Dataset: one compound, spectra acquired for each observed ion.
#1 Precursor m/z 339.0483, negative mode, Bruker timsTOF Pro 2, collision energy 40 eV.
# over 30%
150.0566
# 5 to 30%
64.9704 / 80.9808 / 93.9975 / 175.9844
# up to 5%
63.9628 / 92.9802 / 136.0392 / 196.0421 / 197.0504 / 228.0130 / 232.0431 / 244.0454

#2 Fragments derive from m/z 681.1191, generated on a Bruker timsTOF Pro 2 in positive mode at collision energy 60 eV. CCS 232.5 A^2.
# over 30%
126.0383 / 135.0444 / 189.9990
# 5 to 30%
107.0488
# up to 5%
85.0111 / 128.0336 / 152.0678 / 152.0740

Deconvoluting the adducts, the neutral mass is 340.0556 from 339.0483 as [M-H]-; 340.0559 from 681.1191 as [2M+H]+.
formula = C14H16N2O4S2
fragments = from the [M-H]- precursor, 175.9844 C5H6NO2S2-; 150.0566 C8H8NO2-; 93.9975 CH4NO2S-; 80.9808 C4HS-; 64.9704 HO2S-
smiles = CNS(=O)(=O)c1ccc(CNC(=O)c2cccc(OC)c2)s1
